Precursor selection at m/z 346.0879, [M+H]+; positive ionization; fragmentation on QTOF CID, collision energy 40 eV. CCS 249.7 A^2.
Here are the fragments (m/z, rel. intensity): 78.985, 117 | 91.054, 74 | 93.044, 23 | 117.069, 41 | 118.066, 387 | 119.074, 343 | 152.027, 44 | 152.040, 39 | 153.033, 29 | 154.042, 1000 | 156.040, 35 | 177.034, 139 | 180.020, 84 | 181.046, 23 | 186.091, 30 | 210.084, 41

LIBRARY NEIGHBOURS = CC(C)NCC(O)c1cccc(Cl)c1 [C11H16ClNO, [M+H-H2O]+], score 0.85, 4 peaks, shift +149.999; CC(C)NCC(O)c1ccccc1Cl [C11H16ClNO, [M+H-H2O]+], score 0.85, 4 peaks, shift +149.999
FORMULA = C15H20ClNO4S
FRAGMENTS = 154.042 C8H9ClN+, 119.074 C8H9N+, 118.066 C8H8N+
DIAGNOSTIC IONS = 91.054 = benzyl/tropylium
SMILES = CC1(C)COC(c2cccc(Cl)c2)CN1C(=O)CS(C)(=O)=O
